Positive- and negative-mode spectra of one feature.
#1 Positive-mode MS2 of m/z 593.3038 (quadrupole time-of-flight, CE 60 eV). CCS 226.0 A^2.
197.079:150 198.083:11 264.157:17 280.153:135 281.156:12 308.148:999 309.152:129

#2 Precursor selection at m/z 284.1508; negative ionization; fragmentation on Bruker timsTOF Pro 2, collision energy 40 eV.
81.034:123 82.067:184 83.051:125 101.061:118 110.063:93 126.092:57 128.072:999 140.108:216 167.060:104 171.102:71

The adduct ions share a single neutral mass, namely 285.1573 from 593.3038 as [2M+Na]+, 285.1581 from 284.1508 as [M-H]-.
Question: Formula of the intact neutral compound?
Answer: C14H23NO5
Question: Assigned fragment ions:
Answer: from the [2M+Na]+ precursor, 308.148 C14H23NNaO5+; 280.153 C13H23NNaO4+
Question: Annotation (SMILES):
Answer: CC(OCC1CCCO1)C(=O)N1CCCC1(C)C(=O)O
